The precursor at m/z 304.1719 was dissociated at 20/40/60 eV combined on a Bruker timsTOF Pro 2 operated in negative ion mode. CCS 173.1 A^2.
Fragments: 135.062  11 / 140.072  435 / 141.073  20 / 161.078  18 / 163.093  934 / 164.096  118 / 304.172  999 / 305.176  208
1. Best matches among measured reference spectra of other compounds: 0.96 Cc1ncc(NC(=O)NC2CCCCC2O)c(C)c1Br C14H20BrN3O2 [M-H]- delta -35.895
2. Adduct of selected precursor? [M-H]-
3. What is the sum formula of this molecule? C18H24FNO2
4. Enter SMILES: O=C(NCC1CCCC1O)C1(c2cccc(F)c2)CCCC1
